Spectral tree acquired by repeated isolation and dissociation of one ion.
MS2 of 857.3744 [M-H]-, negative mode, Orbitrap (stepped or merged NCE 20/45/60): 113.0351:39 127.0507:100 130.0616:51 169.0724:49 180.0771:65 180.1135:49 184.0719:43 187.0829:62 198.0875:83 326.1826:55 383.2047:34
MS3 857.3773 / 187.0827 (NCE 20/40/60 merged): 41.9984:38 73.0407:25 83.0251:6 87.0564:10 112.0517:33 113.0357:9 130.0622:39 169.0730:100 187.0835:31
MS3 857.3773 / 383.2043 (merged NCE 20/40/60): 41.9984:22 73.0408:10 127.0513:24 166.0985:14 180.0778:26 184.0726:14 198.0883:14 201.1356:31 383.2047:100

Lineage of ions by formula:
C33H53N12O15-, minus C27H42N8O12 gives C6H11N4O3-
C33H53N12O15-, minus C17H26N6O10 gives C16H27N6O5-
FORMULA: C33H54N12O15
SMILES: CC(NC(=O)C1CCC(=O)N1)C(=O)NC(CCCCN)C(=O)NC(CO)C(=O)NC(CCC(N)=O)C(=O)NCC(=O)NCC(=O)NC(CO)C(=O)NC(CC(N)=O)C(=O)O
NAME: Nonathymulin
